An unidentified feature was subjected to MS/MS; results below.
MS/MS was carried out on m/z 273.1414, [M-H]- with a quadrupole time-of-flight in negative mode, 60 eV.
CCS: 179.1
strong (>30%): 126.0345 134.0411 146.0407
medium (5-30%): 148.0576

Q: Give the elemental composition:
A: C16H19FN2O
Q: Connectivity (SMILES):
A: CC(C)C1(NC(=O)Cc2c[nH]c3cc(F)ccc23)CC1
